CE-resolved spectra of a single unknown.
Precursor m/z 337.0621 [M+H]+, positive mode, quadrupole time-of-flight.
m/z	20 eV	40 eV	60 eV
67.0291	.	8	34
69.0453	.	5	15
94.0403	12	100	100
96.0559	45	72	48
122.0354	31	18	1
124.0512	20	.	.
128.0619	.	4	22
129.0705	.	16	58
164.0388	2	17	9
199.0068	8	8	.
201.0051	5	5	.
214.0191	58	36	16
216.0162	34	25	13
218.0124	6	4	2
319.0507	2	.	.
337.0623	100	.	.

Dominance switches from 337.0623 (C15H15Cl2N4O+) to 94.0403 (C4H4N3+) across the collision energy range.
Main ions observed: 214.0191 C10H10Cl2N+; 164.0388 C10H9Cl+; 129.0705 C10H9+; 128.0619 C10H8+; 124.0512 C5H6N3O+; 122.0354 C5H4N3O+; 96.0559 C4H6N3+; 94.0403 C4H4N3+. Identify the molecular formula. C15H14Cl2N4O. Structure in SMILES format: CC1c2cc(Cl)c(Cl)cc2CCN1C(=O)c1nccnc1N.
